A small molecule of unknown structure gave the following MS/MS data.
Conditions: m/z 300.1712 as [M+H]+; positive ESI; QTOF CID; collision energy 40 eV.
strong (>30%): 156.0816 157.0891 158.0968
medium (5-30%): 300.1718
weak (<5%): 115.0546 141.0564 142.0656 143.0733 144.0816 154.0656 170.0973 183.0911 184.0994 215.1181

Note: [M+H]+ assumed; M = 300.1712 - 1.0073 = 299.1639 Da.
Got 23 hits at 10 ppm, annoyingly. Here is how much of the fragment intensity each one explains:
C8H23FN7O2P +1.5 ppm, 55%
C17H21N3O2 +1.8 ppm, 100%
C10H18FN9O +7.0 ppm, 99%
C10H26N3O5P +9.7 ppm, 32%
C15H20F3N3 +10.0 ppm, 74%
Fragments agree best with C17H21N3O2, which has 9 rings plus double bonds and a +1.8 ppm error.
So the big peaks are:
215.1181 C13H15N2O+, loss of C4H7NO
158.0968 C11H12N+, loss of C6H10N2O2
157.0891 C11H11N+, loss of C6H11N2O2
156.0816 C11H10N+, loss of C6H12N2O2
144.0816 C10H10N+, loss of C7H12N2O2
Annotation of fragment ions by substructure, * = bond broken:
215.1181 *OCCN(*)Cc1ccc2nc(C)ccc2c1
158.0968 *Cc1ccc2nc(C)ccc2c1
157.0891 *Cc1ccc2nc(C)ccc2c1
156.0816 *Cc1ccc2nc(C)ccc2c1
Solution: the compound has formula C17H21N3O2 and SMILES Cc1ccc2cc(CN3CCOC(C)C3C(N)=O)ccc2n1.
